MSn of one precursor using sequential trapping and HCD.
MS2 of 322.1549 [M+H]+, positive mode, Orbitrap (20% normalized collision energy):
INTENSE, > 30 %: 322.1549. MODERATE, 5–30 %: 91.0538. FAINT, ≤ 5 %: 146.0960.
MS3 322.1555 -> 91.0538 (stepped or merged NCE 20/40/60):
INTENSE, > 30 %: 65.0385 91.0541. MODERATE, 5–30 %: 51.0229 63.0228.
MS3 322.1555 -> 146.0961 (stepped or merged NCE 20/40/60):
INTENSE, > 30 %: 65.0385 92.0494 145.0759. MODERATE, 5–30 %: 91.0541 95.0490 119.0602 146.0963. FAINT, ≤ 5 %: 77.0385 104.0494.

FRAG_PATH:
C19H20N3O2+ -(C12H13N3O2)-> C7H7+
C19H20N3O2+ -(C9H8N2O2)-> C10H12N+
Question: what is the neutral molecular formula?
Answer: C19H19N3O2
Question: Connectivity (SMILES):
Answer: O=C(COCc1ccccc1)N1CC(n2cnc3ccccc32)C1
